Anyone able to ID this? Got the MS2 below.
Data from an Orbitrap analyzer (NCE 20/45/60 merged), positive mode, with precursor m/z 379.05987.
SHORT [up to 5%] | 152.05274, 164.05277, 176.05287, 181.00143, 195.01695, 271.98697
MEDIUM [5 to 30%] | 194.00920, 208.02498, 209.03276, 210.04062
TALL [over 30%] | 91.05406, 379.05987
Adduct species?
[M+H]+
What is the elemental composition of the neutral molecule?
C17H18N2O2S3
What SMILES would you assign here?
CC(C)c1csc(-c2csc(S(=O)(=O)NCc3ccccc3)c2)n1
Identified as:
N-BENZYL-4-[4-(PROPAN-2-YL)-1,3-THIAZOL-2-YL]THIOPHENE-2-SULFONAMIDE
